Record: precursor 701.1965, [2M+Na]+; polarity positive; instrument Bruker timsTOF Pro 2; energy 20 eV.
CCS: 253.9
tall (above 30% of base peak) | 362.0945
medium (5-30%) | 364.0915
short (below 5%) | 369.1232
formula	C18H17N3O2S
precursor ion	C36H34N6NaO4S2+
